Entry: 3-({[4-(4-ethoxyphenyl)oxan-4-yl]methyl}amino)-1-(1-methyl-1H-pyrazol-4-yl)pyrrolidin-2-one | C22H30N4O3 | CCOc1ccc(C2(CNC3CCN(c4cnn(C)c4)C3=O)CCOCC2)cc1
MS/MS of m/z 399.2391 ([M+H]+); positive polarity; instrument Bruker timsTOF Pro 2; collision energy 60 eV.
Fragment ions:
MAJOR (> 30 %): 107.050 [C7H7O+],145.066 [C10H9O+],110.072 [C5H8N3+],127.055 [C10H7+]. MODERATE (5–30 %): 164.083 [C8H10N3O+],147.081 [C10H11O+],144.058 [C8H6N3+],132.058 [C7H6N3+],117.071 [C9H9+],158.073,173.097 [C12H13O+],131.050 [C9H7O+],135.081 [C9H11O+],133.066 [C9H9O+],115.055 [C9H7+],136.052 [C6H6N3O+],91.055 [C7H7+],95.061 [C5H7N2+],161.097 [C11H13O+],77.040 [C6H5+].
Collision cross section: 206.6
